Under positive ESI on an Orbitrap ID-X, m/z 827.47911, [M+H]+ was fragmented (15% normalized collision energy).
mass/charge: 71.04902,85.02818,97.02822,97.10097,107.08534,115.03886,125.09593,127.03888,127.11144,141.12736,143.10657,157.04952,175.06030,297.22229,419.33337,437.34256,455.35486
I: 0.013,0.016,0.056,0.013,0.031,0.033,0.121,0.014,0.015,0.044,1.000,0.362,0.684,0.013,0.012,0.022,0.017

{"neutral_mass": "826.4715", "formula": "C43H70O15", "fragments": "175.06030 C7H11O5+, 157.04952 C7H9O4+, 143.10657 C8H15O2+, 125.09593 C8H13O+, 97.02822 C5H5O2+", "name": "Astragaloside II", "smiles": "CC(=O)OC1C(OC2CCC34CC35CCC3(C)C(C6(C)CCC(C(C)(C)O)O6)C(O)CC3(C)C5CC(OC3OC(CO)C(O)C(O)C3O)C4C2(C)C)OCC(O)C1O", "reported_from": "Astragalus mongholicus, Astragalus membranaceus and 17 more"}
